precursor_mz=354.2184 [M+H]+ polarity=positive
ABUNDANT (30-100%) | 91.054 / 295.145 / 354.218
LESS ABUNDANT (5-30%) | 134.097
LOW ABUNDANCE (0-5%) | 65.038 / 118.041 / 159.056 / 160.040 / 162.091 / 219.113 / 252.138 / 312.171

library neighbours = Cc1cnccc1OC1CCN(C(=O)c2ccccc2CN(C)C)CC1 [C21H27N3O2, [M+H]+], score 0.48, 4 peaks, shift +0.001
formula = C21H27N3O2
fragments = 295.145 C18H19N2O2+, 134.097 C9H12N+, 91.054 C7H7+
groups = amide, urea, benzene ring
smiles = CCN(Cc1ccccc1)C(=O)c1ccc(CNC(=O)NC(C)C)cc1
instrument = Bruker timsTOF Pro 2
collision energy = 20/40/60 eV combined
ccs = 196.8
